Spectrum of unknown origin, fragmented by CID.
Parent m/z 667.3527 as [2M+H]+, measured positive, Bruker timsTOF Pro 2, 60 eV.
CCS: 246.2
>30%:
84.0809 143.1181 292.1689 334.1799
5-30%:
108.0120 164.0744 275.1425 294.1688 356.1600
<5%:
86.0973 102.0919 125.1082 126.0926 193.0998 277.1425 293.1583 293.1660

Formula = C14H27N3O4S
Smiles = CC(=O)NC1CCCN(C(=O)C(CC(C)C)NS(C)(=O)=O)C1
Name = N-[1-(2-methanesulfonamido-4-methylpentanoyl)piperidin-3-yl]acetamide
